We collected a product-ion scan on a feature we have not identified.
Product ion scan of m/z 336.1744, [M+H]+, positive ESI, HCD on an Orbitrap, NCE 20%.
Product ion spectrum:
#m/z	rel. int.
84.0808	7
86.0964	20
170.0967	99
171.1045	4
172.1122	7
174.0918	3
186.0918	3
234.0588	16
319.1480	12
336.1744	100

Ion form [M+H]+; neutral M computed as 336.1744 - 1.0073 = 335.1671.
Candidates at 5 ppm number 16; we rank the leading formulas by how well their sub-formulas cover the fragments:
C17H25N3O2S +1.1 ppm, 100%
C15H19F2N7 +0.4 ppm, 96%
C25H21N -0.8 ppm, 87%
Fragment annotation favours C17H25N3O2S, with a +1.1 ppm error and RDBE of 7.
Formulas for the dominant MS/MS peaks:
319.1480 C17H23N2O2S+, loss of ammonia (H3N)
234.0588 C12H12NO2S+, loss of C5H14N2
172.1122 C12H14N+, loss of C5H12N2O2S
170.0967 C12H12N+, loss of C5H14N2O2S
86.0964 C5H12N+, loss of C12H14N2O2S
Fragmentation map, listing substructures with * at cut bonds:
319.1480 *CCCCCNS(=O)(=O)c1cccc2c(N(C)C)cccc12
234.0588 *S(=O)(=O)c1cccc2c(N(C)C)cccc12
172.1122 *c1cccc2c(N(C)C)cccc12
170.0967 *c1cccc2c(N(C)C)cccc12
Spectrum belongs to Dansylcadaverine (C17H25N3O2S); structure given as c1cc(N(C)C)c2cccc(S(=O)(=O)NCCCCCN)c2c1.
Compound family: Naphthalene sulfonic acids and derivatives
